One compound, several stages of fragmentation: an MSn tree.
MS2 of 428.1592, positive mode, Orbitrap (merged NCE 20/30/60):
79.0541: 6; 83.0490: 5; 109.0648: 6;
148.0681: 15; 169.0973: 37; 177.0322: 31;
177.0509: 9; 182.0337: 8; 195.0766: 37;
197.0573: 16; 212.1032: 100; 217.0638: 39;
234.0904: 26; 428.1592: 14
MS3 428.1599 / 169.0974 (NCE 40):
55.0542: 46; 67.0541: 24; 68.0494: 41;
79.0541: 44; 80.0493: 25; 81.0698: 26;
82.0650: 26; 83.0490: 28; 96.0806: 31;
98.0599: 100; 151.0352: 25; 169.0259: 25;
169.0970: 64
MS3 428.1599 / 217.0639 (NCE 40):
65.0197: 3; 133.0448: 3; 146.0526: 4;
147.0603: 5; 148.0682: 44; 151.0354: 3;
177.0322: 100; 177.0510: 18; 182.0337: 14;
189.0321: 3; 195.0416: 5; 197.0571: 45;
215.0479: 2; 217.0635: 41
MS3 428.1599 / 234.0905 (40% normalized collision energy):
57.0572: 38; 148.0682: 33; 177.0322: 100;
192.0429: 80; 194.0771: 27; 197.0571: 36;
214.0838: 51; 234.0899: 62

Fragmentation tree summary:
C20H22F4N3O3+, minus C12H9F4NO gives C8H13N2O2+
C20H22F4N3O3+, minus C9H13N3O3 gives C11H9F4+
C20H22F4N3O3+, minus C9H10N2O3 gives C11H12F4N+
How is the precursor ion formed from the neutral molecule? [M+H]+. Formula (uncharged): C20H21F4N3O3. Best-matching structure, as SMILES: O=C(NCC1(c2cc(F)cc(C(F)(F)F)c2)CC1)Nc1cc(C2CCOCC2)on1.
